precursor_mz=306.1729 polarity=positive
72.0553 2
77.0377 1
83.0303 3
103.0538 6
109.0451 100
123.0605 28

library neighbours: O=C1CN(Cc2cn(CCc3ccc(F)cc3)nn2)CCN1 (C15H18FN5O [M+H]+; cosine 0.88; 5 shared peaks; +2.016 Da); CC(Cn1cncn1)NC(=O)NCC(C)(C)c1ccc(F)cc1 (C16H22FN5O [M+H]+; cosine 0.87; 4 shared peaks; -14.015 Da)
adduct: [M+H]+
candidate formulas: C7H22ClF2N9 (+0.5 ppm), C15H20FN5O (+1.4 ppm), C14H27NO4S (-1.5 ppm), C13H25FN3O2P (-4.0 ppm), C16H29Cl2N (-6.8 ppm); 17 CHNOPSFCl formulas within 10 ppm
formula: C15H20FN5O
fragments: 123.0605 C8H8F+; 109.0451 C7H6F+; 103.0538 C8H7+
rdbe: 8
groups: amide, benzene ring, aryl fluoride
smiles: CC(C)(C)CC(NC(=O)Cn1cnnn1)c1ccc(F)cc1
instrument: Bruker timsTOF Pro 2
collision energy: 40 eV
ccs: 183.4
